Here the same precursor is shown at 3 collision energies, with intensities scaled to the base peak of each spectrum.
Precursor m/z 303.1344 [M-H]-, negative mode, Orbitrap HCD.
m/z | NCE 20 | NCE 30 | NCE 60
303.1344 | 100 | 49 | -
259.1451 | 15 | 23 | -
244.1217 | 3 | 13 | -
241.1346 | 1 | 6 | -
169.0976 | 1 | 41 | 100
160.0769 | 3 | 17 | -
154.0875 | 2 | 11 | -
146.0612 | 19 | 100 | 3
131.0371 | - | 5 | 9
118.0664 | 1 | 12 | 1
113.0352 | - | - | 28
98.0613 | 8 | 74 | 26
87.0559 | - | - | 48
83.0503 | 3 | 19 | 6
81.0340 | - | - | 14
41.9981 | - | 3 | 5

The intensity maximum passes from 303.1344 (C16H19N2O4-) at low energy to 169.0976 (C8H13N2O2-) at high energy.
State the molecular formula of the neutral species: C16H20N2O4. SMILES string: CN(Cc1ccc(C(=O)O)cc1)C(=O)CN1CCCCC1=O.
